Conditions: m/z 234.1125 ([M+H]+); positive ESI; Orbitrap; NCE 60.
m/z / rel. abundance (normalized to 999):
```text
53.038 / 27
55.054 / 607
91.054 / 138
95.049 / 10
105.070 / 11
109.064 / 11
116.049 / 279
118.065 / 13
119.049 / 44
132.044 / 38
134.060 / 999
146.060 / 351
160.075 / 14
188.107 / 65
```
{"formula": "C13H15NO3", "smiles": "CC(C)C(C(=O)O)N1Cc2ccccc2C1=O", "name": "(2R)-3-methyl-2-(1-oxo-2,3-dihydro-1H-isoindol-2-yl)butanoic acid"}
